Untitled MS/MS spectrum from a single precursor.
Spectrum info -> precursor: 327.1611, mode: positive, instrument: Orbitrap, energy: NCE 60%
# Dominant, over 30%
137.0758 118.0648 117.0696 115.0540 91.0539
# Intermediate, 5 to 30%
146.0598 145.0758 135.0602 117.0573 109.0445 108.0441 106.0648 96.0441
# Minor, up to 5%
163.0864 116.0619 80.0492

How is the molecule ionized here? [M+H]+
Are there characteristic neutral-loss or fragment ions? 109.0445 = fluorobenzyl, 91.0539 = benzyl/tropylium
Molecular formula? C18H19FN4O
Structural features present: alcohol, benzene ring, pyridine, aryl fluoride
Canonical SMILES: Cc1cc(F)ccc1C(C)n1cc(CC(O)c2ccccn2)nn1
